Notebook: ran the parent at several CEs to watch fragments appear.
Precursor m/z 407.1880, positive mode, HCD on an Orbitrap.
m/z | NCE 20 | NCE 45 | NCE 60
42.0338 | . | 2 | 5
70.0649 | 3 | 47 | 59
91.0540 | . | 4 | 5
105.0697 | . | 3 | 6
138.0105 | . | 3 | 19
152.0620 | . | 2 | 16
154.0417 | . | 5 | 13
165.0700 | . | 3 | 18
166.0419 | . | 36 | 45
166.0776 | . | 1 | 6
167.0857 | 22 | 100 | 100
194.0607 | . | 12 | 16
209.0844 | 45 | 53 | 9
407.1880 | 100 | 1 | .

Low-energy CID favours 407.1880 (C25H28ClN2O+), whereas high-energy CID favours 167.0857 (C13H11+).
Adduct	[M+H]+
Fragments	209.0844 C11H14ClN2+; 167.0857 C13H11+; 166.0419 C9H9ClN+; 165.0700 C13H9+; 154.0417 C8H9ClN+; 138.0105 C7H5ClN+; 70.0649 C4H8N+
Formula	C25H27ClN2O
Class	Benzene and substituted derivatives / Diphenylmethanes
Smiles	C(C(O)C(c1ccccc1)c1ccccc1)N1CCN(c2cccc(Cl)c2)CC1
